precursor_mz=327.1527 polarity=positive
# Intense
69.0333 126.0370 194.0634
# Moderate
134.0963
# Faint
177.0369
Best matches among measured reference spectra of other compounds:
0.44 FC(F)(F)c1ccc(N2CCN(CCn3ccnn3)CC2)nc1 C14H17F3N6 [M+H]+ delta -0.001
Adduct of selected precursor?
[M+H]+
Candidate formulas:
C19H22N2OS (+0.4 ppm), C16H23FN2O2S (-3.1 ppm), C14H17F3N6 (-3.9 ppm); 19 CHNOPSFCl formulas within 5 ppm
Top-ranked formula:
C19H22N2OS
Give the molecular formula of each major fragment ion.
194.0634 C10H12NOS+; 134.0963 C9H12N+; 126.0370 C6H8NS+; 69.0333 C4H5O+
Index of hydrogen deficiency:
10
Structure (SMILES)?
O=C(NCC(c1ccsc1)N1CCc2ccccc2C1)C1CC1
Instrument:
Orbitrap ID-X
Collision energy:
NCE 30
